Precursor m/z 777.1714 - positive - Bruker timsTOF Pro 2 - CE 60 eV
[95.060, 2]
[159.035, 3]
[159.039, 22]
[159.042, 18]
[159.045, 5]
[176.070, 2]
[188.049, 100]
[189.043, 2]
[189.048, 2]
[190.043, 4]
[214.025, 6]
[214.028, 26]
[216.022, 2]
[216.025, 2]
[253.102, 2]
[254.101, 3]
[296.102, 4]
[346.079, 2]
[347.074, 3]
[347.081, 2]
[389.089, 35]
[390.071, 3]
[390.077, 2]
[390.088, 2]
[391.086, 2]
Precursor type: [2M+H]+
Monoisotopic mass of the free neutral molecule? 388.0817
Formula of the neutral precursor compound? C15H15F3N4O3S
Can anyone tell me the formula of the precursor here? C30H31F6N8O6S2+
Give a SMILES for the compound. CNS(=O)(=O)c1ccc(NC(=O)NCc2cccc(C(F)(F)F)c2)nc1
Identified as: 3-[5-(methylsulfamoyl)pyridin-2-yl]-1-{[3-(trifluoromethyl)phenyl]methyl}urea
